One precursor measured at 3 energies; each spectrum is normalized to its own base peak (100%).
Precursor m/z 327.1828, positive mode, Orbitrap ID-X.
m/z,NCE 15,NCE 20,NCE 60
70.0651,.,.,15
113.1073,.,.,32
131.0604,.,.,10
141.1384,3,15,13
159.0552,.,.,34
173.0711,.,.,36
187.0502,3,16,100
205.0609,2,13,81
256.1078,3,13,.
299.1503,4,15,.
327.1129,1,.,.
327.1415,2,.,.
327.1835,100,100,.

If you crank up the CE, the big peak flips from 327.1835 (C18H23N4O2+) to 187.0502 (C10H7N2O2+).
Adduct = [M+H]+
Formula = C18H22N4O2
Smiles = C(=O)(c1c[nH]c2nc(C)ccc2c1=O)N1CCC(N2CCCC2)C1
